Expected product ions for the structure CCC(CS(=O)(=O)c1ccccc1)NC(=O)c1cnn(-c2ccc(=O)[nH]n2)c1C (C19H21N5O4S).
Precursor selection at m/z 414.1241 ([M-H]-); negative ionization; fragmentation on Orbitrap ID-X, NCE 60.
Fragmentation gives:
strong (> 30 %): [141.0009 [C6H5O2S-] / 63.9619 [O2S-] / 41.9981 [CNO-] / 272.1148 [C13H14N5O2-]]
medium (5–30 %): [218.0676 [C9H8N5O2-] / 178.0979 [C9H12N3O-] / 159.0919 / 78.9853 [CH3O2S-] / 144.0562 / 157.0639 / 186.1026 / 93.0341 / 244.0833 [C11H10N5O2-] / 155.0171 [C7H7O2S-] / 148.0880 [C8H10N3-] / 242.1039 [C12H12N5O-] / 175.0623 [C8H7N4O-] / 110.0357 / 105.0458 / 147.0563 [C8H7N2O-]]
